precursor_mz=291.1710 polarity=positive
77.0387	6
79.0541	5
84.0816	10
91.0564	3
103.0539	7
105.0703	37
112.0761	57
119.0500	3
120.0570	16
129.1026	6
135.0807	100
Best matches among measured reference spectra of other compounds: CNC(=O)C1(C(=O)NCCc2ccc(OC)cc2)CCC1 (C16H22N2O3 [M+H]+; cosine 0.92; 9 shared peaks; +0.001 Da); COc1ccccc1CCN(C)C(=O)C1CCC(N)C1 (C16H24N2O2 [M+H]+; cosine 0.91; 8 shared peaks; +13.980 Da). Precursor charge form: [M+H]+. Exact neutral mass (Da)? 290.1630. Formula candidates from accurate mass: C9H22N8OS (0.0 ppm), C16H22N2O3 (+2.3 ppm), C11H23ClN6O (+5.3 ppm), C14H19FN6 (-6.2 ppm); 14 CHNOPSFCl formulas within 10 ppm. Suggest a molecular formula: C16H22N2O3. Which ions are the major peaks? 135.0807 C9H11O+; 112.0761 C6H10NO+; 105.0703 C8H9+. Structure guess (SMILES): COc1cccc(C(C)C(=O)N(C)C2CC(C(N)=O)C2)c1. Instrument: Bruker timsTOF Pro 2. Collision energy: 40 eV. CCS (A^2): 173.3.
